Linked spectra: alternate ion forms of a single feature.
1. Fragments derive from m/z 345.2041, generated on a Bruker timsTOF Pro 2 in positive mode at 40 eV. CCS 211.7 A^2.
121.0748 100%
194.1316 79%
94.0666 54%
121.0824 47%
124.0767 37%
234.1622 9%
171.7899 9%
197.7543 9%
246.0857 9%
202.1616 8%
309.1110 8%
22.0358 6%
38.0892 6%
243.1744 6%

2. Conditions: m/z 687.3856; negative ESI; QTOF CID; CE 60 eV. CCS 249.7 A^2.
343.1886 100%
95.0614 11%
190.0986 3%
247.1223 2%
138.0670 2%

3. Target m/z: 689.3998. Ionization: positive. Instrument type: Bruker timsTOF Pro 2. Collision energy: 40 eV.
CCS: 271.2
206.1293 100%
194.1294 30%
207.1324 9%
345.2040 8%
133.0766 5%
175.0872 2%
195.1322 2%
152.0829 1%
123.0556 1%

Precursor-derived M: 344.1968 from 345.2041 as [M+H]+, 344.1964 from 687.3856 as [2M-H]-, 344.1963 from 689.3998 as [2M+H]+.
Molecular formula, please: C17H24N6O2. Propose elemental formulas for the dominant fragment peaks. from the [2M+H]+ precursor, 345.2040 C17H25N6O2+, 206.1293 C11H16N3O+, 194.1294 C10H16N3O+, 133.0766 C8H9N2+. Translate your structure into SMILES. Cc1[nH]nc(C(=O)NCC2CCC(=O)N(C)C2c2cnn(C)c2)c1C.
